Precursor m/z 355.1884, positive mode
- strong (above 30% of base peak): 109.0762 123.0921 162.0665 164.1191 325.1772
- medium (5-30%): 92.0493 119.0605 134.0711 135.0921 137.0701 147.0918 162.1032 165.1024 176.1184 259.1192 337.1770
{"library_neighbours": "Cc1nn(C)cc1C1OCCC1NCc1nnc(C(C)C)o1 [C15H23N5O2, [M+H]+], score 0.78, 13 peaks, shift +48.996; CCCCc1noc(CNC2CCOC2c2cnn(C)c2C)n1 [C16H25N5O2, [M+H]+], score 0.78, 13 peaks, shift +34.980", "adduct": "[M+H]+", "candidate_formulas": "C20H25F3O2 (+1.3 ppm), C18H22N6O2 (+2.0 ppm), C12H27ClN6O4 (+8.2 ppm); 51 CHNOPSFCl formulas within 10 ppm", "formula": "C18H22N6O2", "neutral_losses": "CH2O (formaldehyde) to 325.1772", "smiles": "Cc1ccnc(-c2noc(CNC3CCOC3c3cnn(C)c3C)n2)c1", "instrument": "Bruker timsTOF Pro 2", "collision_energy": "stepped 20/40/60 eV", "ccs": "176.3"}
